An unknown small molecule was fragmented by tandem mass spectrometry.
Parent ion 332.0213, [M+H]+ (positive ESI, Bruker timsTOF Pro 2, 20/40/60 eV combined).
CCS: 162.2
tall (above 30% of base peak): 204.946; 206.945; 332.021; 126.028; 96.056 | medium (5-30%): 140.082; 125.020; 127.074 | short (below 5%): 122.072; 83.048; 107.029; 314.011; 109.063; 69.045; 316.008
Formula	C12H12BrF2N3O
Groups	alcohol, aniline nitrogen, benzene ring, pyrazole, aryl fluoride, aryl bromide
Smiles	OCCn1ccc(NCc2c(F)cc(Br)cc2F)n1
Name	2-(3-{[(4-bromo-2,6-difluorophenyl)methyl]amino}-1H-pyrazol-1-yl)ethan-1-ol
